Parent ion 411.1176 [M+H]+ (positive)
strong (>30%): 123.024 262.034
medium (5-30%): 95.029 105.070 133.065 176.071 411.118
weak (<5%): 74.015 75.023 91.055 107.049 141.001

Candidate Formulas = C22H19FN2O3S (+0.7 ppm), C13H19F5N2O7 (-2.2 ppm), C19H20F6OS (-8.7 ppm), C18H25Cl2FO5 (+9.8 ppm); 226 CHNOPSFCl formulas within 10 ppm
Formula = C22H19FN2O3S
Smiles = Cc1cc(NC(=O)c2cccc(F)c2)sc1C(=O)N1CCOc2ccccc2C1
Instrument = Bruker timsTOF Pro 2
Collision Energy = 20/40/60 eV combined
Ccs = 200.6
